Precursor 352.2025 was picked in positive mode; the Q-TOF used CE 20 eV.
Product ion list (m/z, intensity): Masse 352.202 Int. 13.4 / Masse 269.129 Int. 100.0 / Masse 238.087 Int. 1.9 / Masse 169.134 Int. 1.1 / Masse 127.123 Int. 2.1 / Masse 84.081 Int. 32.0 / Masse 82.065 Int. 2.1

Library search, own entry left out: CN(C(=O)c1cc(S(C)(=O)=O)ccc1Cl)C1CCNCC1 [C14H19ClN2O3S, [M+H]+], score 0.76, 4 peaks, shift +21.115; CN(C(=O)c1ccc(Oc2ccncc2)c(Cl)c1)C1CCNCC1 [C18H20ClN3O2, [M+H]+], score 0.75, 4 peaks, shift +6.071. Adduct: [M+H]+. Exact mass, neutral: 351.1947. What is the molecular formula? C21H25N3O2. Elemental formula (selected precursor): C21H26N3O2+. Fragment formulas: 269.129 C16H17N2O2+; 84.081 C5H10N+. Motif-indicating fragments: 84.081 = tetrahydropyridinium (piperidine type). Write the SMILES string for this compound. COc1ccc2ccccc2c1-c1cc(CN(C)C2CCNCC2)on1.
